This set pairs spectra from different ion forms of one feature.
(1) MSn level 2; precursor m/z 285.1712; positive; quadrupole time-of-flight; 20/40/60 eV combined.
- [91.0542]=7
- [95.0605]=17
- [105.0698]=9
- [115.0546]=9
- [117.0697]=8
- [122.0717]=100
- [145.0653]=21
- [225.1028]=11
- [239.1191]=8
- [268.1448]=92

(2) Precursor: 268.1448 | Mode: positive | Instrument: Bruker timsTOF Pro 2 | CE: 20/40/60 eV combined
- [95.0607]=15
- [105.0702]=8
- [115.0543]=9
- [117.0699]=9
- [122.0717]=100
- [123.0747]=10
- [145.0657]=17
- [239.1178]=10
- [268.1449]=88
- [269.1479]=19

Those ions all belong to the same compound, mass 284.1639 from 285.1712 as [M+H]+, 284.1641 from 268.1448 as [M+H-NH3]+.
Molecular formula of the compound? C16H20N4O
Write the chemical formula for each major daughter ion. from the [M+H-NH3]+ precursor, 239.1178 C15H15N2O+; 145.0657 C10H9O+; 122.0717 C6H8N3+; 115.0543 C9H7+; 95.0607 C5H7N2+
Report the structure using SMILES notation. NCc1cccc(CCC(=O)N2CCc3[nH]ncc3C2)c1
